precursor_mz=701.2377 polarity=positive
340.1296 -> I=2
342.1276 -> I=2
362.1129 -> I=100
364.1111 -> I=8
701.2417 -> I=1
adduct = [2M+Na]+
neutral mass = 339.1237
formula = C17H22ClNO4
fragments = 362.1129 C17H22ClNNaO4+
instrument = Bruker timsTOF Pro 2
collision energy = 20/40/60 eV combined
ccs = 250.5
